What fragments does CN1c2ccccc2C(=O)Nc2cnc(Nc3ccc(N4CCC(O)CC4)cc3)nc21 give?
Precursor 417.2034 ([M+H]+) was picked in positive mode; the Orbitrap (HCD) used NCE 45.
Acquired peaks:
59.0490 6 C3H7O+
134.0600 27 C8H8NO+
158.0963 12 C11H12N+
159.1041 10 C11H13N+
176.1073 12 C11H14NO+
177.1149 29 C11H15NO+
200.0819 100
213.0772 13 C11H9N4O+
332.1412 48
343.1323 8
344.1413 9
345.1457 24 C19H17N6O+
359.1613 64 C20H19N6O+
372.1816 27 C22H22N5O+
384.1701 7 C22H20N6O+
390.1926 36 C22H24N5O2+
399.1926 37 C23H23N6O+
401.1846 27 C23H23N5O2+
402.1797 13 C22H22N6O2+
417.2028 78 C23H25N6O2+
